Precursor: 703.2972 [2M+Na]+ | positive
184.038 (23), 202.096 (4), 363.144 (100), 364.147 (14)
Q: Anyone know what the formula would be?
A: C18H20N4O3
Q: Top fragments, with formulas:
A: 363.144 C18H20N4NaO3+; 202.096 C9H13N3NaO+; 184.038 C9H7NNaO2+
Q: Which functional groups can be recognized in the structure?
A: amide; pyridine; pyrrolidine
Q: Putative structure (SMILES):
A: Cc1nnc(C23CCC2CCN3C(=O)c2ccc(C3CC3)nc2O)o1
Q: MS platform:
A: Bruker timsTOF Pro 2
Q: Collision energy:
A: 20/40/60 eV combined
Q: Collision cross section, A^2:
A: 255.2
